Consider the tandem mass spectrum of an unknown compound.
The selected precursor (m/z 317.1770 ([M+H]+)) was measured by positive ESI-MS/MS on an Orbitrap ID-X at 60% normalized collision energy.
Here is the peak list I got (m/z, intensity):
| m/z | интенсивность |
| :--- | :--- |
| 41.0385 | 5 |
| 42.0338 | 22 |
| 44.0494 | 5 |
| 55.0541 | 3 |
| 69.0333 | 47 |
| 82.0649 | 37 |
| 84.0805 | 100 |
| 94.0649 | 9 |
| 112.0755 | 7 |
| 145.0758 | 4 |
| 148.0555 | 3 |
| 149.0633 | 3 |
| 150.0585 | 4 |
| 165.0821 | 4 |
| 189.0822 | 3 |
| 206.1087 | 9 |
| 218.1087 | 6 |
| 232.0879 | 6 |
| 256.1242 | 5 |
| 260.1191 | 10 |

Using [M+H]+, the arithmetic 317.1770 - 1.0073 gives 316.1697 Da for M.
We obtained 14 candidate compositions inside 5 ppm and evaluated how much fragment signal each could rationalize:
C17H21FN4O -0.7 ppm, 100%
C14H22F2N4O2 -4.3 ppm, 84%
C12H24N6O2S +5.0 ppm, 82%
Going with C17H21FN4O here - most fragments fit it, -0.7 ppm off, RDBE 9.
Product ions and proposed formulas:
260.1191 C14H15FN3O+, loss of C3H7N
84.0805 C5H10N+, loss of C12H12FN3O
82.0649 C5H8N+, loss of C12H14FN3O
69.0333 C4H5O+, loss of C13H17FN4
42.0338 C2H4N+, loss of C15H18FN3O
Pieces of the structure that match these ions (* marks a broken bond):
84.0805 *C1CCN(C)C1
82.0649 *C1CCN(C)C1
Formula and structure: C17H21FN4O; Cc1cc(C)n(-c2ccc(NC(=O)C3CCN(C)C3)cc2F)n1
